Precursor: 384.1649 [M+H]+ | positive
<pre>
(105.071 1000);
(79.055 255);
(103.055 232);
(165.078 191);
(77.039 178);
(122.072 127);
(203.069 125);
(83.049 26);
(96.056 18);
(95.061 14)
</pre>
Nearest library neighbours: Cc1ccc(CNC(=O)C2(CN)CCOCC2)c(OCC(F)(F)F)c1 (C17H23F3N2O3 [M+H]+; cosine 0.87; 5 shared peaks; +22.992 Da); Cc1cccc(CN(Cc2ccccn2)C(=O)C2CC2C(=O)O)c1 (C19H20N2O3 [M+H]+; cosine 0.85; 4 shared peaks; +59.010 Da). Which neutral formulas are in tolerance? C9H22ClF4N9O (+1.1 ppm), C17H20F3N5O2 (+1.9 ppm), C15H29NO8S (-9.8 ppm); 85 CHNOPSFCl formulas within 10 ppm. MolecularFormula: C17H20F3N5O2. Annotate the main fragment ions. 203.069 C10H10F3O+. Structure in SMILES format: Cc1ccc(CNC(=O)NC2CCc3ncnn3C2)c(OCC(F)(F)F)c1. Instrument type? Bruker timsTOF Pro 2. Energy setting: 60 eV. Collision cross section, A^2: 186.7.
